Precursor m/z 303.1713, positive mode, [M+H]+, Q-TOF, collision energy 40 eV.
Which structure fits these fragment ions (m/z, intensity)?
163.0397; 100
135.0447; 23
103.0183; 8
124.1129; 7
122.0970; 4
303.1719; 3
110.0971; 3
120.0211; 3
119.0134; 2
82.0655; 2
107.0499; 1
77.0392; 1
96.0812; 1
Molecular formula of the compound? C17H22N2O3. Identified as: methyl 4-{[(1-cyclopropylpyrrolidin-3-yl)methyl]carbamoyl}benzoate. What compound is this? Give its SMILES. COC(=O)c1ccc(C(=O)NCC2CCN(C3CC3)C2)cc1.
